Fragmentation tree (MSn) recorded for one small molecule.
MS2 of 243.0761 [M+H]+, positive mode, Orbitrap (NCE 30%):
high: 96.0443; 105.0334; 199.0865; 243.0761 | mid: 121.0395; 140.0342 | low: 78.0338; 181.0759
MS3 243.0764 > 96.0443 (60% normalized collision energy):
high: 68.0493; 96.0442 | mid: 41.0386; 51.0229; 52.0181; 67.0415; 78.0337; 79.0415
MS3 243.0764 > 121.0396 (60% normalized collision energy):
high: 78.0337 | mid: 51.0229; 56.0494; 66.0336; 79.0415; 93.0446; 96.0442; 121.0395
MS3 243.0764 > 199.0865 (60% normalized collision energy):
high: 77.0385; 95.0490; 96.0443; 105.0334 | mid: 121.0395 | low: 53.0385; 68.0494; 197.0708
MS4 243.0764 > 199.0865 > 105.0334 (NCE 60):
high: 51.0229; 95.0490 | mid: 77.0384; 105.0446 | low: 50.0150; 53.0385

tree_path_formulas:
C13H11N2O3+ -(C8H5NO2)-> C5H6NO+
C13H11N2O3+ -(C7H6O2)-> C6H5N2O+
C13H11N2O3+ -(CO2)-> C12H11N2O+ -(C5H6N2)-> C7H5O+
Q: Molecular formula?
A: C13H10N2O3
Q: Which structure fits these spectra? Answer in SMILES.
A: O=C(Nc1cnccc1C(=O)O)c1ccccc1
